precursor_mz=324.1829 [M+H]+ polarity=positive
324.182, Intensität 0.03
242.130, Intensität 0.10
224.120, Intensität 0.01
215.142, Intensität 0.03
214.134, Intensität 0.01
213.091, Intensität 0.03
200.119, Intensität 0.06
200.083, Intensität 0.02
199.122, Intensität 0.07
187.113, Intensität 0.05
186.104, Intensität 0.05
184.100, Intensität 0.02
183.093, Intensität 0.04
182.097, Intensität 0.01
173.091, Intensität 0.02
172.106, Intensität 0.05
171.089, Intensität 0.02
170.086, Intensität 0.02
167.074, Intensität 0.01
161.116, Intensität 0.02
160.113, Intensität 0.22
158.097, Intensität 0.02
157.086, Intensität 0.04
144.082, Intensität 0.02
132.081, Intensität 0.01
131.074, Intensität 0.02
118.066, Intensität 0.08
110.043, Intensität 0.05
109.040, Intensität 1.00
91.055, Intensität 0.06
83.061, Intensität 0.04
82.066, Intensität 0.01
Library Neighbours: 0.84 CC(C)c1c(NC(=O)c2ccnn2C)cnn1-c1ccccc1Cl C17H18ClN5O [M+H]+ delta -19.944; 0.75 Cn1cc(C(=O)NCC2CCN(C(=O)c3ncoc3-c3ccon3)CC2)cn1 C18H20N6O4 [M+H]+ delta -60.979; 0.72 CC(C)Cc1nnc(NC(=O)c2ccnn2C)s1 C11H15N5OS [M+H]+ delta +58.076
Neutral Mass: 323.1746
Formula: C18H21N5O
Rdbe: 11
Smiles: CCCc1c(NC(=O)c2ccnn2C)cnn1-c1cccc(C)c1
Instrument: Bruker timsTOF Pro 2
Collision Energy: 40 eV
Ccs: 184.2
